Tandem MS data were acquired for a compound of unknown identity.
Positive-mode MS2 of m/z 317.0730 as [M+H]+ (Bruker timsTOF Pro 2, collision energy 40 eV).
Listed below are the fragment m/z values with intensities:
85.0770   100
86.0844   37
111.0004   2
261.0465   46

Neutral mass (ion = [M+H]+): 317.0730 - 1.0073 = 316.0657 Da.
Of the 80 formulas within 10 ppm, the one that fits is C13H17ClN2O3S (+2.8 ppm, RDBE 6).
Interpreting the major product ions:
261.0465 C10H14ClN2O2S+, loss of C3H4O
86.0844 C4H10N2+, loss of C9H8ClO3S
85.0770 C4H9N2+, loss of C9H9ClO3S
We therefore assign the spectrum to CCC(=O)N1CCN(S(=O)(=O)c2cccc(Cl)c2)CC1, a compound of formula C13H17ClN2O3S.
